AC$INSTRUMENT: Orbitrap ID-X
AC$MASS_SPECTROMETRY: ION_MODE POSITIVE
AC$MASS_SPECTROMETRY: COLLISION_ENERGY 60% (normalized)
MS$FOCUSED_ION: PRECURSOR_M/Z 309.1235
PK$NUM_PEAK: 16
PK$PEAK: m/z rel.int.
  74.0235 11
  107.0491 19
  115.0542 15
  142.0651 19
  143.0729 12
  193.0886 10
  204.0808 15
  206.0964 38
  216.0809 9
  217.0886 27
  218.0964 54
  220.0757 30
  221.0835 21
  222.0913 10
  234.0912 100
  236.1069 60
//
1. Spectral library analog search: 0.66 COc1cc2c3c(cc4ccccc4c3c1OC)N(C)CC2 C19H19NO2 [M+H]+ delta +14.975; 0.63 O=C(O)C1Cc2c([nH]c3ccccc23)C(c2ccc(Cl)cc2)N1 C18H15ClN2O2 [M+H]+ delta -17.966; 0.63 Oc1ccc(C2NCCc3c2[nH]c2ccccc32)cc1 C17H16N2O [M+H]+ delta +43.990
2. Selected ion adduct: [M+H]+
3. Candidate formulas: C18H16N2O3 (+0.4 ppm), C8H14F2N8O3 (+1.7 ppm), C6H16F4N8S (+2.4 ppm), C15H17FN2O4 (-3.3 ppm), C12H17N6O2P (+3.8 ppm); 24 CHNOPSFCl formulas within 5 ppm
4. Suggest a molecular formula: C18H16N2O3
5. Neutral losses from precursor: C2H5NO2 (glycine) to 234.0912
6. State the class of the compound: Alkaloids and derivatives > Harmala alkaloids
7. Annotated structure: O=C(O)C1Cc2c([nH]c3ccccc23)C(c2ccc(O)cc2)N1
